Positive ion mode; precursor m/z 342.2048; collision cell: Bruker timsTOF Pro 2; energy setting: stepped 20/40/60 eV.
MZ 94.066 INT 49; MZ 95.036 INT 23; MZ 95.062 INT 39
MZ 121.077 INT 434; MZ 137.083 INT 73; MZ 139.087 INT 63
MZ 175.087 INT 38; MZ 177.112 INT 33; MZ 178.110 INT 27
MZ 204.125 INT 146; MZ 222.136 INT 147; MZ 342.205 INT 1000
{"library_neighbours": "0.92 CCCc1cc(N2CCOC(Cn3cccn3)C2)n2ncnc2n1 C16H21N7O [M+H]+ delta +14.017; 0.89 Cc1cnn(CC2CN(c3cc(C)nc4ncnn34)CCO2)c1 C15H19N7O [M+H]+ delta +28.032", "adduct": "[M+H]+", "neutral_mass": "341.1964", "candidate_formulas": "C17H23N7O (+3.3 ppm), C21H27NO3 (-4.6 ppm), C16H33ClFNOS (+5.8 ppm), C18H28FNO4 (-8.0 ppm); 31 CHNOPSFCl formulas within 10 ppm", "formula": "C17H23N7O", "precursor_ion": "C17H24N7O+", "fragments": "222.136 C10H16N5O+, 204.125 C10H14N5+, 139.087 C7H11N2O+, 121.077 C7H9N2+, 94.066 C6H8N+", "smiles": "c1nc2nc(CCC)cc(N3CCOC(Cn4cc(C)cn4)C3)n2n1"}
